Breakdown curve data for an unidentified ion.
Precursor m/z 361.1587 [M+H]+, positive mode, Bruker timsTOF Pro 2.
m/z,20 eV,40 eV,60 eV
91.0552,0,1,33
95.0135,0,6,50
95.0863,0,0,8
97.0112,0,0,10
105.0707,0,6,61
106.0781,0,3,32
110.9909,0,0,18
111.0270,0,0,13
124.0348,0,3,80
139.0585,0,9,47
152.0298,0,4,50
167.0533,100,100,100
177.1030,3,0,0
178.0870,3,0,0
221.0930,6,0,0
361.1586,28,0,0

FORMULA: C19H24N2O3S
SMILES: C1CC(NC(=O)c2ccc(C(C)(C)C)s2)CCN1C(=O)c1ccoc1
NAME: 5-tert-butyl-N-[1-(furan-3-carbonyl)piperidin-4-yl]thiophene-2-carboxamide
